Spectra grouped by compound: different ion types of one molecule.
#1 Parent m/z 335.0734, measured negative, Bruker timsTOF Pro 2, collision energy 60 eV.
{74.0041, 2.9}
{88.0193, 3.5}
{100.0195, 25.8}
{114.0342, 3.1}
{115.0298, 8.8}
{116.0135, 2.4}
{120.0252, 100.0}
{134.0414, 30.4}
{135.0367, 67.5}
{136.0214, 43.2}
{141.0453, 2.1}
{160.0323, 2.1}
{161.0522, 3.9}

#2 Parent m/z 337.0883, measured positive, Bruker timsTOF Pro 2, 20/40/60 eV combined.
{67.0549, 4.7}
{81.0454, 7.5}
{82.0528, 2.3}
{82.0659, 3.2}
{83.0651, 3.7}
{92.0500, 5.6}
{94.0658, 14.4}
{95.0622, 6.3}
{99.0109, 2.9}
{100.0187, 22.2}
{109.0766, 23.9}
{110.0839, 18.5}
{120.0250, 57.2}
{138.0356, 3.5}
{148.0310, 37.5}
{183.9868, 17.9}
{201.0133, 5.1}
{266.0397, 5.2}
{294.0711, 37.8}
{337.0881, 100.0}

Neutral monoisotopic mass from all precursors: 336.0807 from 335.0734 as [M-H]-, 336.0810 from 337.0883 as [M+H]+.
formula: C13H13FN6O2S
fragments: from the [M+H]+ precursor, 201.0133 C7H6FN2O2S+, 183.9868 C7H3FNO2S+, 120.0250 C7H3FN+, 82.0659 C5H8N+, 67.0549 C5H7+
smiles: N#Cc1ccc(S(=O)(=O)NC2CCc3nnnn3CC2)cc1F
